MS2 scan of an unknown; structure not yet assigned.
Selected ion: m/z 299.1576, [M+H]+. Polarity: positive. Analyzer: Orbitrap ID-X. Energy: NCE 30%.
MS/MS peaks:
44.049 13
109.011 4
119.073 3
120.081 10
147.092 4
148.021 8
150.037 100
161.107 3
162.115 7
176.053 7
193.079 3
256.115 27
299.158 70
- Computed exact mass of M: 298.1504
- Identify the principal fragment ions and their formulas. 256.115 C16H18NS+; 150.037 C8H8NS+; 148.021 C8H6NS+; 120.081 C8H10N+; 44.049 C2H6N+
- formula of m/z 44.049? C2H6N+
- From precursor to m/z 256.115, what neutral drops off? C2H5N
- Based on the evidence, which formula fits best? C18H22N2S
- Equivalents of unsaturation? 9
- Which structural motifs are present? secondary amine; aniline nitrogen; benzene ring; piperazine
- Assigned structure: Cc1ccc(Sc2ccccc2N2CCNCC2)c(C)c1
- What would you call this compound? Vortioxetine
